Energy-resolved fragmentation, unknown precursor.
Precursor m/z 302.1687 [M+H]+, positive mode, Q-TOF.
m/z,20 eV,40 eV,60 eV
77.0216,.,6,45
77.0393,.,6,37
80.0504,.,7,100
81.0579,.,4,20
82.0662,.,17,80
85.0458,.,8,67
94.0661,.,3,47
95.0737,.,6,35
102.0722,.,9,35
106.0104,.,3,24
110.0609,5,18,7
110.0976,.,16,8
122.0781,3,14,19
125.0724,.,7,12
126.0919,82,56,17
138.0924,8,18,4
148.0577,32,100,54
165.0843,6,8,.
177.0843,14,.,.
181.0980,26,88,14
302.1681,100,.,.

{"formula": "C14H21F2N3O2", "smiles": "CCc1noc(CC)c1CNC(=O)N1CCCC1C(F)F"}
